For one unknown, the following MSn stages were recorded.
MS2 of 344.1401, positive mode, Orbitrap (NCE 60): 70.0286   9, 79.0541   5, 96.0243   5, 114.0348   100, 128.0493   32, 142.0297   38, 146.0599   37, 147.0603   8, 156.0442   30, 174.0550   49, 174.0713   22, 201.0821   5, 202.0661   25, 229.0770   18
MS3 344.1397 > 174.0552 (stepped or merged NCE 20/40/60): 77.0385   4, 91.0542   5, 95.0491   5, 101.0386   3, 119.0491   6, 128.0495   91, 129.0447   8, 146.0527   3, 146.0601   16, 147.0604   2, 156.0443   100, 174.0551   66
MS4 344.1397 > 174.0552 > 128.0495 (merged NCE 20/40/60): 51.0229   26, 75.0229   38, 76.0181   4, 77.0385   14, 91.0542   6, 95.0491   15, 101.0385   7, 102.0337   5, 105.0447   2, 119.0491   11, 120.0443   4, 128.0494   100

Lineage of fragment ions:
C18H19FN3O3+ -(C8H11FN2O)-> C10H8NO2+ -(CH2O2)-> C9H6N+
1. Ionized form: [M+H]+
2. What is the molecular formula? C18H18FN3O3
3. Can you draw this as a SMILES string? Cc1ccc(NC(=O)c2ccc(F)cn2)cc1C(=O)N1CCOCC1
